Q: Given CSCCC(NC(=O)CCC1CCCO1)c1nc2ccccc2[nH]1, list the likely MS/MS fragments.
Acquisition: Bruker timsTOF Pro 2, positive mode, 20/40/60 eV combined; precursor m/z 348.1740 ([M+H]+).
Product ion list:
79.055 | 5 "C6H7+"; 81.034 | 3 "C5H5O+"; 81.070 | 11 "C6H9+"; 85.029 | 25 "C4H5O2+"; 109.065 | 4 "C7H9O+"; 119.061 | 7 "C7H7N2+"; 127.076 | 37 "C7H11O2+"; 145.077 | 14 "C9H9N2+"; 157.077 | 30 "C10H9N2+"; 205.080 | 27 "C11H13N2S+"; 222.107 | 25 "C11H16N3S+"; 348.175 | 100 "C18H26N3O2S+"
Collision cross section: 182.5
